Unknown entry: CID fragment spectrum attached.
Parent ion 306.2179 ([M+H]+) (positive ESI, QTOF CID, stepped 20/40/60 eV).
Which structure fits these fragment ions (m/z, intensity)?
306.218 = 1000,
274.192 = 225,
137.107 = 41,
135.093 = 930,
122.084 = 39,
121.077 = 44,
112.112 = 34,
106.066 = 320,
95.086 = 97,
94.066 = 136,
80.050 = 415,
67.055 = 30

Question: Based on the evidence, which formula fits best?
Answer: C17H27N3O2
Question: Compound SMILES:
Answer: CC1(C)C(NC(=O)N(C)C(C)c2ccncc2)CC1(C)OC
